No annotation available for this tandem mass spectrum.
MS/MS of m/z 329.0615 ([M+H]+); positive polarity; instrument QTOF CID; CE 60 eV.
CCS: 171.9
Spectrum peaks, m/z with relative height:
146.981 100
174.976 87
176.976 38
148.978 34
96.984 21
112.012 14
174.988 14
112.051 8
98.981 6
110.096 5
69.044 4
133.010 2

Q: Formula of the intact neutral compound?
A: C13H11ClF2N4O2
Q: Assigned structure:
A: C(=O)(c1ccc(F)c(Cl)c1F)N1CCn2c(nn(C)c2=O)C1
